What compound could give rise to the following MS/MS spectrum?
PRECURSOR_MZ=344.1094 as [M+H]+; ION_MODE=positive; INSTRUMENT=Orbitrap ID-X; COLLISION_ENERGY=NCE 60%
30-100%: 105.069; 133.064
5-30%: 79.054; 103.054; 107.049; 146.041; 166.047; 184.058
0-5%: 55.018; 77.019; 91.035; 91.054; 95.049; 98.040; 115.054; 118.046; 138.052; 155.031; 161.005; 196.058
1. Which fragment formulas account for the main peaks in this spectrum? 184.058 C6H9F3NO2+, 166.047 C6H7F3NO+, 146.041 C6H6F2NO+, 133.064 C9H9O+, 107.049 C7H7O+, 105.069 C8H9+, 103.054 C8H7+, 79.054 C6H7+
2. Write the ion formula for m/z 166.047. C6H7F3NO+
3. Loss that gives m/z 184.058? C10H8O2
4. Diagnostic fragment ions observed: 91.054 = benzyl/tropylium
5. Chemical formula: C16H16F3NO4
6. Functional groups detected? carboxylic acid, amide, benzene ring, pyrrolidine, trifluoromethyl
7. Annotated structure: FC(F)(F)C1(C(=O)O)CCN(C(=O)C2COc3ccccc3C2)C1
